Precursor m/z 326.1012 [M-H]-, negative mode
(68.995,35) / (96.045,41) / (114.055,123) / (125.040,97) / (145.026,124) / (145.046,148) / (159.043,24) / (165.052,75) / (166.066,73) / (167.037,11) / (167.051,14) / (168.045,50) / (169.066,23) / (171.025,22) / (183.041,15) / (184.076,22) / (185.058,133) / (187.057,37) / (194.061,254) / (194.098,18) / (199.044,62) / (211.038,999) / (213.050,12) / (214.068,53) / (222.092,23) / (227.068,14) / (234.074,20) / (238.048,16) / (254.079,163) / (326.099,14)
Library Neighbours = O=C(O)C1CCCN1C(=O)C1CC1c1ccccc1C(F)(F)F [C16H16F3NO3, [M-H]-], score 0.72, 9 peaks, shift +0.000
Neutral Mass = 327.1082
Formula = C16H16F3NO3
Fragments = 254.079 C13H11F3NO-, 211.038 C11H6F3O-, 145.046 C10H6F-
Groups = carboxylic acid; amide; benzene ring; trifluoromethyl
Smiles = O=C(NC1(C(=O)O)CCC1)C1CC1c1ccccc1C(F)(F)F
Instrument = Bruker timsTOF Pro 2
Collision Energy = 40 eV
Ccs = 180.6
